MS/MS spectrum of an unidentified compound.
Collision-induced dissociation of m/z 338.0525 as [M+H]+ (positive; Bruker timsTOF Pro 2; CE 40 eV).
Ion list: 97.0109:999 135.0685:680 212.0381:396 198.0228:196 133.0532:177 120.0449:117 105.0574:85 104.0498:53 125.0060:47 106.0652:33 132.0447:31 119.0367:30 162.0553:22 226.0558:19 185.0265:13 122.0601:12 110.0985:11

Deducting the [M+H]+ adduct from the precursor gives 338.0525 - 1.0073 = 337.0452 Da.
formula_candidates=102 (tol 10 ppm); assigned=C15H15NO4S2; error=+2.9 ppm; rdbe=9
Taking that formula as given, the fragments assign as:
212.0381 C9H10NO3S+, loss of C6H6OS
198.0228 C8H8NO3S+, loss of C7H8OS
135.0685 C8H9NO+, loss of C7H7O3S2
133.0532 C8H7NO+, loss of C7H9O3S2
97.0109 C5H5S+, loss of C10H11NO4S
Cleaved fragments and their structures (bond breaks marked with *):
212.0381 *N1CCOc2ccc(S(C)(=O)=O)cc21
198.0228 *N1CCOc2ccc(S(*)(=O)=O)cc21
135.0685 *c1ccc2c(c1)N(*)CCO2
133.0532 *c1ccc2c(c1)N(*)CCO2
The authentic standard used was 1-(6-methanesulfonyl-3,4-dihydro-2H-1,4-benzoxazin-4-yl)-2-(thiophen-2-yl)ethan-1-one, C15H15NO4S2, SMILES CS(=O)(=O)c1ccc2c(c1)N(C(=O)Cc1cccs1)CCO2.
